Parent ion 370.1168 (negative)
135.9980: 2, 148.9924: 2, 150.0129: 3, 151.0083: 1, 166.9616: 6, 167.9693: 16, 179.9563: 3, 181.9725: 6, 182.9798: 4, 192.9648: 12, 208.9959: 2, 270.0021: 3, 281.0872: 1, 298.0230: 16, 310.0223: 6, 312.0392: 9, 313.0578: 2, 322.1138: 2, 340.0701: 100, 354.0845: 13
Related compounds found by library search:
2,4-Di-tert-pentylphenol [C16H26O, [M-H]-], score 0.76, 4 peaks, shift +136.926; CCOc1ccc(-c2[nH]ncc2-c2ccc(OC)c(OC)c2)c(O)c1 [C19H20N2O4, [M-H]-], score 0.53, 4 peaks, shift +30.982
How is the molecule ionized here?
[M-H]-
Write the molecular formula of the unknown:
C18H21N5S2
Major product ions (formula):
354.0845 C17H16N5S2-; 340.0701 C16H14N5S2-; 312.0392 C14H10N5S2-; 298.0230 C13H8N5S2-; 167.9693 C5H2N3S2-
What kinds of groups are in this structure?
aniline nitrogen; thioether; benzene ring; pyrrolidine; thiazole; pyrimidine
Structure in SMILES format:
CSc1nc2ncnc(NC(C)c3cccc(N4CCCC4)c3)c2s1
Instrument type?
Bruker timsTOF Pro 2
Collision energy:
60 eV
CCS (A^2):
197.9
